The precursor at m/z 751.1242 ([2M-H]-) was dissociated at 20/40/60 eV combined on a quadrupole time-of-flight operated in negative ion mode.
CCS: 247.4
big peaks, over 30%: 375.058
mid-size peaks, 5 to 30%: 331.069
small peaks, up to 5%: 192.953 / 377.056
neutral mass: 376.0660
formula: C15H18ClFN2O4S
smiles: Fc1ccc(S(=O)(=O)N2CCN(C(C(=O)O)C3CC3)CC2)cc1Cl
